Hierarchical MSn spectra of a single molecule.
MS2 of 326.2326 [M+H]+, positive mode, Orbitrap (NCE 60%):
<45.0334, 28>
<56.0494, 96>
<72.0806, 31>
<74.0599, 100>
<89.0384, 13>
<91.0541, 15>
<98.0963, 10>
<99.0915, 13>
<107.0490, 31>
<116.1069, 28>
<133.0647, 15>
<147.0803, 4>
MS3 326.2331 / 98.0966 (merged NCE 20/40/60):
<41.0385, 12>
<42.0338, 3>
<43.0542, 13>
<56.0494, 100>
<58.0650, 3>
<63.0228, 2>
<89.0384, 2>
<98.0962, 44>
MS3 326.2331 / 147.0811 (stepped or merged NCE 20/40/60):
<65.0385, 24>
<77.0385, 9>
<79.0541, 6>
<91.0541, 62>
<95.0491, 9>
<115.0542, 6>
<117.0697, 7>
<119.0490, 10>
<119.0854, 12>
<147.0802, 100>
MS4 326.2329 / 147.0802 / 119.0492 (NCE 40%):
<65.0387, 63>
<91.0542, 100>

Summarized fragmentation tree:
C18H32NO4+, minus C12H20O4 gives C6H12N+
C18H32NO4+, minus C8H21NO3 gives C10H11O+, minus C2H4 gives C8H7O+
Suggest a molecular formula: C18H31NO4
Output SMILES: CC(C)NCC(O)COc1ccc(COCCOC(C)C)cc1
Name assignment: Bisoprolol
